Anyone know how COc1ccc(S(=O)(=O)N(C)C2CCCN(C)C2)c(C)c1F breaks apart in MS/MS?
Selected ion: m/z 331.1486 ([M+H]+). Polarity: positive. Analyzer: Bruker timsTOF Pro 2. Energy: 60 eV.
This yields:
|n|mz|Int.|annotation|
|---:|---:|---:|---:|
|1|70.065|0.68|C4H8N+|
|2|82.065|0.14|C5H8N+|
|3|84.081|0.57|C5H10N+|
|4|96.081|0.31|C6H10N+|
|5|98.097|1.00|C6H12N+|
|6|128.050|0.22||
|7|139.056|0.10|C8H8FO+|
Ion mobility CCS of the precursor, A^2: 179.9
